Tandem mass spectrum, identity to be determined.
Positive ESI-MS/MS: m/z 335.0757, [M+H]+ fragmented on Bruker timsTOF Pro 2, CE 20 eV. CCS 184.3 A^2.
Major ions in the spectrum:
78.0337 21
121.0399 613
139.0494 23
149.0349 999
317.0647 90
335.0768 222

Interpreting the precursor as [M+H]+ gives M = 335.0757 - 1.0073, i.e. 334.0684 Da.
Mass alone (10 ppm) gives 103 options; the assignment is C15H9F3N4O2, error +2.0 ppm, RDBE 12.
The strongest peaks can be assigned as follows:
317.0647 C15H8F3N4O+, loss of water (H2O)
149.0349 C7H5N2O2+, loss of C8H5F3N2
121.0399 C6H5N2O+, loss of C9H5F3N2O
Assign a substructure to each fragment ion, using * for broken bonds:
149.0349 *C(=O)c1ccc(C(N)=O)cn1
121.0399 *c1ccc(C(N)=O)cn1
These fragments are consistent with N2-[4-cyano-3-(trifluoromethyl)phenyl]pyridine-2,5-dicarboxamide, C15H9F3N4O2 (C(#N)c1ccc(NC(=O)c2ccc(C(N)=O)cn2)cc1C(F)(F)F).
